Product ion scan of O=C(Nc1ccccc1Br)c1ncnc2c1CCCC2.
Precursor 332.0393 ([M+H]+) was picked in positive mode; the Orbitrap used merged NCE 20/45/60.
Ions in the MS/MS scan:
strong (>30%): 133.0758 [C8H9N2+] 161.0708 [C9H9N2O+] 332.0389 [C15H15BrN3O+]
medium (5-30%): 79.0539 [C6H7+] 106.0648 134.0836 [C8H10N2+]
weak (<5%): 116.0492 [C8H6N+] 118.0522 [C7H6N2+] 132.0679 [C8H8N2+] 144.0441 [C9H6NO+]
